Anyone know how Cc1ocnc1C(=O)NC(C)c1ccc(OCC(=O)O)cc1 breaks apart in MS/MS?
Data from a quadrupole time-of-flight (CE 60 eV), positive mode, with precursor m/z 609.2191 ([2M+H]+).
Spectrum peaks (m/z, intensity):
105.069 64 C8H9+
110.024 160 C5H4NO2+
121.064 166 C8H9O+
128.052 62
133.064 147 C9H9O+
147.065 130
153.066 45 C7H9N2O2+
179.070 999 C10H11O3+
